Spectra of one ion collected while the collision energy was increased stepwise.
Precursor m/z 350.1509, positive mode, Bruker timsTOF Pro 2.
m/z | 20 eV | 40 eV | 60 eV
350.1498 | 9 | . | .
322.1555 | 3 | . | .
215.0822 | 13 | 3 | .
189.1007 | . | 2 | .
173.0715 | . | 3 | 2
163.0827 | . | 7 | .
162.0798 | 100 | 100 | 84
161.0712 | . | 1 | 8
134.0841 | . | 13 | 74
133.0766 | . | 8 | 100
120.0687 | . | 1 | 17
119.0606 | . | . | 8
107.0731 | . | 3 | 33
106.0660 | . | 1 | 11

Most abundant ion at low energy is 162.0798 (C9H10N2O+); at high energy it is 133.0766 (C8H9N2+).
1. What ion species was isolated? [M+H]+
2. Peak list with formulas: 215.0822 C12H11N2O2+, 162.0798 C9H10N2O+, 134.0841 C8H10N2+, 133.0766 C8H9N2+, 120.0687 C7H8N2+, 107.0731 C7H9N+, 106.0660 C7H8N+
3. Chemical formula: C20H19N3O3
4. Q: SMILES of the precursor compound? Cc1ccc(N2C(=O)CC(Nc3ccc4c(c3)CCC(=O)N4)C2=O)cc1
